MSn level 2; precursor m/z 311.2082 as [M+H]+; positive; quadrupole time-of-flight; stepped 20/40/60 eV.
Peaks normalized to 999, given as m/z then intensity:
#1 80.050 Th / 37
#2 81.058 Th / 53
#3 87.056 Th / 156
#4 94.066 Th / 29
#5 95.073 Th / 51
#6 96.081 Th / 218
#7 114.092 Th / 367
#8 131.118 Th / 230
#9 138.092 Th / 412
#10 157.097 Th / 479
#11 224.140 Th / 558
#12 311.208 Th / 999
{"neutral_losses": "C4H9NO (morpholine) to 224.140", "formula": "C15H26N4O3", "name": "3-[2-(3,5-dimethyl-1,2-oxazol-4-yl)propyl]-1-[2-(morpholin-4-yl)ethyl]urea", "smiles": "Cc1noc(C)c1C(C)CNC(=O)NCCN1CCOCC1"}
